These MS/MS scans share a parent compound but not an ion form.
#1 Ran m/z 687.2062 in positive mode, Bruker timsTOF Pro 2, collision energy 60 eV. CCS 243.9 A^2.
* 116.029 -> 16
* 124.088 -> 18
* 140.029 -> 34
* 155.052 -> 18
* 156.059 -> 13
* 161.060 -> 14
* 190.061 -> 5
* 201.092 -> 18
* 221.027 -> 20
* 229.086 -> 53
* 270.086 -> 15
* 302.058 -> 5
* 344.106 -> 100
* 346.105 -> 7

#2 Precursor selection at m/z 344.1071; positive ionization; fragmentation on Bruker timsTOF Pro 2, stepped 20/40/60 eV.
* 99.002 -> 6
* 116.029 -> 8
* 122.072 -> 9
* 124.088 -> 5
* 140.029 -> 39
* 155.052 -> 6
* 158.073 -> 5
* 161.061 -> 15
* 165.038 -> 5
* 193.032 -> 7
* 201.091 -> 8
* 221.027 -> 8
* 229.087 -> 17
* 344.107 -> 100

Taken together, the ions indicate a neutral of 343.0995 from 687.2062 as [2M+H]+; 343.0998 from 344.1071 as [M+H]+.
{"formula": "C17H17N3O3S", "fragments": "from the [M+H]+ precursor, 221.027 C11H9O3S+; 161.061 C10H9O2+; 140.029 C5H6N3S+; 122.072 C6H8N3+; 116.029 C3H6N3S+", "smiles": "C=CCn1c(C)nnc1SCc1cc(=O)oc2c(C)c(O)ccc12"}
